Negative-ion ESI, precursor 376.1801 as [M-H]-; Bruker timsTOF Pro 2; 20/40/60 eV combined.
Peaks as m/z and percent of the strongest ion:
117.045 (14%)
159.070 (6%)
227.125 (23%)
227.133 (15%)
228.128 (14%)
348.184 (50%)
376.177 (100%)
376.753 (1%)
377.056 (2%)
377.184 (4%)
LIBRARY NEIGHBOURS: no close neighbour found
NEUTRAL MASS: 377.1885
CANDIDATE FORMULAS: C18H27N5O2S (-3.1 ppm), C10H28FN7O5S (+4.5 ppm), C17H32ClN3O2S (-8.0 ppm), C16H24ClN9 (+8.1 ppm), C16H23F4N5O (+9.3 ppm); 60 CHNOPSFCl formulas within 10 ppm
FORMULA: C18H27N5O2S
RDBE: 8
SMILES: CCCn1nc(C)c(CN2CCN(S(=O)(=O)c3cccnc3)CC2)c1C
